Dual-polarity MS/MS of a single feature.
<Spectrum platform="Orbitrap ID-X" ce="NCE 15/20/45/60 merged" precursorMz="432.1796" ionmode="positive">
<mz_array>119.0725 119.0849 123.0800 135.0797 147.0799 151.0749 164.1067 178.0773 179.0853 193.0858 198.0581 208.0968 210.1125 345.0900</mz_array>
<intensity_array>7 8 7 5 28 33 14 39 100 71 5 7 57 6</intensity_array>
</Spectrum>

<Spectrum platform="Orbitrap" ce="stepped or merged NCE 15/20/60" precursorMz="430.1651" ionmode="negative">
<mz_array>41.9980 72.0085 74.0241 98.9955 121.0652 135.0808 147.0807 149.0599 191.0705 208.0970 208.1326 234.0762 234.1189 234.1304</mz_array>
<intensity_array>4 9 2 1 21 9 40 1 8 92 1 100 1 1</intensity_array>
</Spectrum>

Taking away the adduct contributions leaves 431.1723 from 432.1796 as [M+H]+, 431.1724 from 430.1651 as [M-H]-.
formula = C26H25NO5
fragments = from the [M+H]+ precursor, 210.1125 C11H16NO3+; 193.0858 C11H13O3+; 179.0853 C14H11+; 178.0773 C14H10+; 151.0749 C9H11O2+
smiles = Cc1cc(O)cc(C)c1CC(NC(=O)OCC1c2ccccc2-c2ccccc21)C(=O)O
name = Fmoc-D-2,6-Dimethyltyrosine
